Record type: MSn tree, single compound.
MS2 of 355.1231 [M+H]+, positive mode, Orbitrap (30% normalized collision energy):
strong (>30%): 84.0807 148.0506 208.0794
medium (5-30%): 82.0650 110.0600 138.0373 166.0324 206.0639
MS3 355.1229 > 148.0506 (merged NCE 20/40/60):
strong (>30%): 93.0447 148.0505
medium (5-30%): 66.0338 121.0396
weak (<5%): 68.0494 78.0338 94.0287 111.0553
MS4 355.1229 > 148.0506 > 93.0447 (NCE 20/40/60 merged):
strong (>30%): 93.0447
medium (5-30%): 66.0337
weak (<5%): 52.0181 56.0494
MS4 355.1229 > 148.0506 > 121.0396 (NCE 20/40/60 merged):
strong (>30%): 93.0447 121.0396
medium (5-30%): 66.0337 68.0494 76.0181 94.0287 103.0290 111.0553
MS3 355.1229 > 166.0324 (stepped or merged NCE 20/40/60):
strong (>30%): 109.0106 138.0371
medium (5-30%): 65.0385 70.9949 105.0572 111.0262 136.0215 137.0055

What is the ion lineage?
C18H19N4O2S+ -(C11H13NOS)-> C7H6N3O+ -(C2HNO)-> C5H5N2+
C18H19N4O2S+ -(C11H13NOS)-> C7H6N3O+ -(CHN)-> C6H5N2O+
C18H19N4O2S+ -(C10H11N3O)-> C8H8NOS+
Formula	C18H18N4O2S
Smiles	c1csc(CC(=O)N2CCC(n3cnc4ncccc4c3=O)CC2)c1
